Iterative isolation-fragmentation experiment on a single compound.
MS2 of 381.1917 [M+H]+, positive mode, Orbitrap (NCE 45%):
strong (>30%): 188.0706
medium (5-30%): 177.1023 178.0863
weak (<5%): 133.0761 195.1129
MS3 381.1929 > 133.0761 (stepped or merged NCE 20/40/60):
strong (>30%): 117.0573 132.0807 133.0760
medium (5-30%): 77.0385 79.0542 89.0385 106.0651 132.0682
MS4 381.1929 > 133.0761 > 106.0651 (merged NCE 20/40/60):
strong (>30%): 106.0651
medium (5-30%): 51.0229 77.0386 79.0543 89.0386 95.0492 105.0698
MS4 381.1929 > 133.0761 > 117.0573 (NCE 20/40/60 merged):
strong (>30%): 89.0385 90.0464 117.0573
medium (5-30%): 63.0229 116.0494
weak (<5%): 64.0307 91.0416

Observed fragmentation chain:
C21H25N4O3+ -(C13H16N2O3)-> C8H9N2+ -(CHN)-> C7H8N+
C21H25N4O3+ -(C13H16N2O3)-> C8H9N2+ -(H2N)-> C8H7N+
Write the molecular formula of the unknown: C21H24N4O3. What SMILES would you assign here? CC1(C)C(=O)Nc2cc(C(=O)NCc3cccc(N4CCOCC4)n3)ccc21.
